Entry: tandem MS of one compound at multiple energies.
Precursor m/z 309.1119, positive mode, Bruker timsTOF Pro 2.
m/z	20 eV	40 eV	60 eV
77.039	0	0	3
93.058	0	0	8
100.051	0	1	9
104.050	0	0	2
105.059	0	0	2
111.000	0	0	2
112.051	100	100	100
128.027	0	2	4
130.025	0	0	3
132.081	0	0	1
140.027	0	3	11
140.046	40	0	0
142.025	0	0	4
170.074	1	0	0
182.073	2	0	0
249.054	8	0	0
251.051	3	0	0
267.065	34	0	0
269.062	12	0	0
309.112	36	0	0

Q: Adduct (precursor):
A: [M+H]+
Q: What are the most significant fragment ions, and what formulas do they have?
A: 267.065 C11H12ClN4O2+, 140.027 C7H7ClN+, 112.051 C4H6N3O+
Q: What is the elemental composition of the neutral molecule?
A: C14H17ClN4O2
Q: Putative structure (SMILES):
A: CC(C)N(C(=O)Cn1ncn(C)c1=O)c1ccc(Cl)cc1
